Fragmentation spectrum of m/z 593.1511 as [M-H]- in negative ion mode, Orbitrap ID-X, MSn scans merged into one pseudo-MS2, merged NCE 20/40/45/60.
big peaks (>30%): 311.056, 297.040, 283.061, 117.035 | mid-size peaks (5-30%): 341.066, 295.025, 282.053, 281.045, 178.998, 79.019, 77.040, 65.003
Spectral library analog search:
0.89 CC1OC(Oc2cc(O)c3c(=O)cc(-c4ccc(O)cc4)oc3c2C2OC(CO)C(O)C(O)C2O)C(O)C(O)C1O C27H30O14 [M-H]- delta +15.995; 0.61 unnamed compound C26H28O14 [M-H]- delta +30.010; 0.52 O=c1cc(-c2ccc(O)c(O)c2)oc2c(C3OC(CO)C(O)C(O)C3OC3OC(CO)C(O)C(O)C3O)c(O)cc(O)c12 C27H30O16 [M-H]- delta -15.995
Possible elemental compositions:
C27H30O15 (-0.2 ppm), C15H33F3N6O11S2 (-2.9 ppm), C27H32ClF4O6P (+3.8 ppm), C40H22F4O (-3.9 ppm), C25H28F5N2O7P (+5.0 ppm); 451 CHNOPSFCl formulas within 5 ppm
Formula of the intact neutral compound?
C27H30O15
Mass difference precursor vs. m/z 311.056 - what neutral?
C10H18O9
State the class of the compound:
Phenylpropanoids and polyketides > Flavonoids
Which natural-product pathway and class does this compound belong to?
Shikimates and Phenylpropanoids > Flavonoids > Flavones
Canonical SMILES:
OCC1OC(Oc2cc3oc(-c4ccc(O)cc4)cc(=O)c3c(O)c2C2OC(CO)C(O)C(O)C2O)C(O)C(O)C1O
Molecule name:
Saponarin
